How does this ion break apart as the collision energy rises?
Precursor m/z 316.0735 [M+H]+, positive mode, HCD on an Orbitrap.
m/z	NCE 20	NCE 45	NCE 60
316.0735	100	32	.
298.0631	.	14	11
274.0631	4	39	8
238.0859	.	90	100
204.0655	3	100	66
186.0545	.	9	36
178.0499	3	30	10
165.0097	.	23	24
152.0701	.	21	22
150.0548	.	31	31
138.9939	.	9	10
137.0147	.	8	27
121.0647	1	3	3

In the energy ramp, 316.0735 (C17H15ClNO3+) starts as the base peak and 238.0859 (C15H12NO2+) ends as it.
Fragments	298.0631 C17H13ClNO2+, 274.0631 C15H13ClNO2+, 238.0859 C15H12NO2+, 204.0655 C11H10NO3+, 186.0545 C11H8NO2+, 178.0499 C9H8NO3+, 165.0097 C9H6ClO+, 152.0701 C8H10NO2+
Formula	C17H14ClNO3
Smiles	O=C1CC(c2ccccc2Cl)c2cc3c(cc2N1)OCCO3
